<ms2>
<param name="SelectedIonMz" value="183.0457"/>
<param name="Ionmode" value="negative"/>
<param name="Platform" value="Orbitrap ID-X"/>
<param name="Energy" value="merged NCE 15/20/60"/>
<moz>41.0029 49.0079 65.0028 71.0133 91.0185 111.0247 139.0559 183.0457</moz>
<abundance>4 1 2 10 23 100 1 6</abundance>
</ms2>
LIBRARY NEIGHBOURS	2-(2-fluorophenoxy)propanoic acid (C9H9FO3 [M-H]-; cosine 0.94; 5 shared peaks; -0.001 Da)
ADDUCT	[M-H]-
FORMULA	C9H9FO3
GROUPS	carboxylic acid; benzene ring; aryl fluoride
SMILES	CC(Oc1cccc(F)c1)C(=O)O
NAME	2-(3-fluorophenoxy)propanoic acid
